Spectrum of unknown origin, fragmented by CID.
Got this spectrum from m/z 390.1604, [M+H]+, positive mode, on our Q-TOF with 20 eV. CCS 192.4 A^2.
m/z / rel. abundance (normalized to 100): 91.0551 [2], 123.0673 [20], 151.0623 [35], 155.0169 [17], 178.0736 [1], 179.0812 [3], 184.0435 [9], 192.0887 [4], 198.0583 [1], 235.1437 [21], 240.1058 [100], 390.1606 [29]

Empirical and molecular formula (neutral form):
C18H23N5O3S
SMILES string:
Cc1ccc(S(=O)(=O)NC(CC(C)C)c2nc(-c3ccn(C)n3)no2)cc1
